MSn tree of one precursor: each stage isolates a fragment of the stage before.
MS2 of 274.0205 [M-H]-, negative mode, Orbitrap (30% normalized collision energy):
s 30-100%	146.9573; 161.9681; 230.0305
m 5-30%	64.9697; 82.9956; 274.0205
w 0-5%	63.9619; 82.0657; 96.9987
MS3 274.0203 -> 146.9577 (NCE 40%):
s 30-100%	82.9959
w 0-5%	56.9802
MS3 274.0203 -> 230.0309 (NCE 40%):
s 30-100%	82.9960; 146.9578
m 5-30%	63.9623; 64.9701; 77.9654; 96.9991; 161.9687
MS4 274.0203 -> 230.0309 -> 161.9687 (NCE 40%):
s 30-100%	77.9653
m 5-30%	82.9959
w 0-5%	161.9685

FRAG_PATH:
C10H12NO4S2- -(C6H9NO2)-> C4H3O2S2-
C10H12NO4S2- -(CO2)-> C9H12NO2S2- -(C5H8)-> C4H4NO2S2-
- What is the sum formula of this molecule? C10H13NO4S2
- Compound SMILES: O=C(O)C1CCN(S(=O)(=O)c2cccs2)CC1
